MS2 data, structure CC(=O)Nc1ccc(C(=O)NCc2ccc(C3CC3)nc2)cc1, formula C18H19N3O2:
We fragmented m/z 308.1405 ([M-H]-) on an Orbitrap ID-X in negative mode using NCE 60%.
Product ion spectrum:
m/z (Th)	Relative intensity	assignment
135.056	0.06	C7H7N2O-
134.060	0.36	C8H8NO-
134.048	0.11	C7H6N2O-
133.052	0.16	C8H7NO-
122.024	0.06
92.050	1.00	C6H6N-
41.998	0.32	CNO-
